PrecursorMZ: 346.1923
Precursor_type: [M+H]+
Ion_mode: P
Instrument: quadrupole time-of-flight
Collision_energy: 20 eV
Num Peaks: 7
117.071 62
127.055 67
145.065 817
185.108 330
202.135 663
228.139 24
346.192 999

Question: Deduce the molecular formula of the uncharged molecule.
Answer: C22H23N3O
Question: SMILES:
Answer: N#Cc1ccccc1N1CCC(NC(=O)C2CC2c2ccccc2)CC1
Question: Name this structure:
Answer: N-[1-(2-cyanophenyl)piperidin-4-yl]-2-phenylcyclopropane-1-carboxamide
